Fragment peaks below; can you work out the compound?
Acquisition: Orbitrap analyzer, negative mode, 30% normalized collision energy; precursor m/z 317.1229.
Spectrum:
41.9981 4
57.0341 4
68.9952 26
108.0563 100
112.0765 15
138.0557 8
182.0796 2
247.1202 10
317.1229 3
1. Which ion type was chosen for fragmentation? [M-H]-
2. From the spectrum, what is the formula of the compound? C13H17F3N4O2
3. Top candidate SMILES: FC(F)(F)C1(O)CCCN(C(=O)Nc2ccnc(C)n2)CC1
